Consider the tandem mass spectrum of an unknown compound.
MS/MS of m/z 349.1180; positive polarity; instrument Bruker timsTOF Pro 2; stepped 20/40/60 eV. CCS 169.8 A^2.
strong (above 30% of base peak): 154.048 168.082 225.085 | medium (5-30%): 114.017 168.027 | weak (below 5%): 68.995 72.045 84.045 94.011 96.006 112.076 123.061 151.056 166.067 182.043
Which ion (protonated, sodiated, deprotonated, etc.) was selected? [M+H]+
Identify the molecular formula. C15H16F4N2O3
SMILES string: C(=O)(N1CCOc2cccc(F)c2C1)C(C)(C)NC(=O)C(F)(F)F
